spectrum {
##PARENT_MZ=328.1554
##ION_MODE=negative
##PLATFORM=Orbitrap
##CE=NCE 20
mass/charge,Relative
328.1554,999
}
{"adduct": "[M-H]-", "formula": "C19H23NO4"}
